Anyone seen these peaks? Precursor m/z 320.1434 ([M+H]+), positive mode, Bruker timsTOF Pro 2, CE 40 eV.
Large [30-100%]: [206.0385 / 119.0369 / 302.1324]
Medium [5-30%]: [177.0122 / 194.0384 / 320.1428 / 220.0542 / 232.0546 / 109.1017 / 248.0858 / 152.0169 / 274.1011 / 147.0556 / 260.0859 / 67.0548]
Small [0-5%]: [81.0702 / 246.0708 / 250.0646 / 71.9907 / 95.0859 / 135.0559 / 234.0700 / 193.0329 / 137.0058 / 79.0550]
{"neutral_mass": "319.1354", "candidate_formulas": "C24H17N (+0.1 ppm), C14H15F2N7 (+1.3 ppm), C16H21N3O2S (+2.1 ppm), C21H18FNO (-3.5 ppm), C11H22ClN7S (+4.8 ppm); 43 CHNOPSFCl formulas within 10 ppm", "formula": "C16H21N3O2S", "smiles": "c1(O)ccc(-c2nnc(N3CCC(O)CC(C)(C)C3)s2)cc1"}
